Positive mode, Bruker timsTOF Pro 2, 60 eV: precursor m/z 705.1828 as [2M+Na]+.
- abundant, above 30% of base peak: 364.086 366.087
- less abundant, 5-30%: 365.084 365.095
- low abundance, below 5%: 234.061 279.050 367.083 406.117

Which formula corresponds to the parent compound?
C15H20ClN3O2S
Precursor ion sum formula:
C30H40Cl2N6NaO4S2+
Proposed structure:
CCN(C1CCN(c2c(Cl)cccc2C#N)CC1)S(C)(=O)=O
